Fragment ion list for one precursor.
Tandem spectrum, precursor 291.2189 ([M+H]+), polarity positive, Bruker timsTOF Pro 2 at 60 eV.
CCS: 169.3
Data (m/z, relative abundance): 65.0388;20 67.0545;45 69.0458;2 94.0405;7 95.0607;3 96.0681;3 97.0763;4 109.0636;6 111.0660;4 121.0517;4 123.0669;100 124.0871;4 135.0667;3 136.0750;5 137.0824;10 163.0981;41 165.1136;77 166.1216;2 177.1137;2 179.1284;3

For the [M+H]+ case the neutral comes to 291.2189 - 1.0073 = 290.2116 Da.
The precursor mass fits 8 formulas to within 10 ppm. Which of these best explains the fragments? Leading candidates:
C14H31N2O2P -2.4 ppm, 88%
C15H31ClN2O -3.0 ppm, 71%
C16H26N4O +3.3 ppm, 100%
C15H30O5 +7.9 ppm, 70%
C9H23FN10 +8.6 ppm, 28%
Fragment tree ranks C16H26N4O first (+3.3 ppm, RDBE 6).
Consistent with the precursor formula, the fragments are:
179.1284 C9H15N4+, loss of C7H12O
165.1136 C8H13N4+, loss of C8H14O
163.0981 C8H11N4+, loss of C8H16O
137.0824 C6H9N4+, loss of C10H18O
124.0871 C6H10N3+, loss of C10H17NO
67.0545 C5H7+, loss of C11H20N4O
65.0388 C5H5+, loss of C11H22N4O
Explained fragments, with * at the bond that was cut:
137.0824 *c1nnc(N2CCCC2)n1*
124.0871 *c1nnc(C2CCC2)n1*
67.0545 *CC(*)C1CC1
65.0388 *CC(*)C1CC1
Top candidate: 3-cyclobutyl-4-(2-cyclopropyl-2-methoxyethyl)-5-(pyrrolidin-1-yl)-4H-1,2,4-triazole, C16H26N4O, SMILES COC(Cn1c(C2CCC2)nnc1N1CCCC1)C1CC1
Stereochemistry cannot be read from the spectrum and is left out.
